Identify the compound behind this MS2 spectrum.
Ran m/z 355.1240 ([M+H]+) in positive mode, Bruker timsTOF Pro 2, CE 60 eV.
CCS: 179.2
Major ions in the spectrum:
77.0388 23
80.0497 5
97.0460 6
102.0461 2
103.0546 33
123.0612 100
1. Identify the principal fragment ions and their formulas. 123.0612 C8H8F+; 103.0546 C8H7+; 97.0460 C6H6F+; 80.0497 C5H6N+; 77.0388 C6H5+
2. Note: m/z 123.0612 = C8H8F+
3. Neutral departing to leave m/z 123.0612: C7H12N4O3S
4. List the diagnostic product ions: 77.0388 = phenyl
5. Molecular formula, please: C15H19FN4O3S
6. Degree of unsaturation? 8
7. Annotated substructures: methoxy; sulfonamide; benzene ring; pyrrolidine; aryl fluoride
8. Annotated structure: COC1CN(S(=O)(=O)Cc2ccc(C)cc2F)CC1c1c[nH]nn1
9. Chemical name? 4-[(3S,4S)-1-[(2-fluoro-4-methylphenyl)methanesulfonyl]-4-methoxypyrrolidin-3-yl]-1H-1,2,3-triazole
